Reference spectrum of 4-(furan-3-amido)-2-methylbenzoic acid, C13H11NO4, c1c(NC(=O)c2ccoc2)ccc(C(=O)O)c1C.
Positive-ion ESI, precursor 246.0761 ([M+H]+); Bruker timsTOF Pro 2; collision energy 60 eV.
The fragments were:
67.018 7 C4H3O+
77.039 6 C6H5+
95.013 100 C5H3O2+
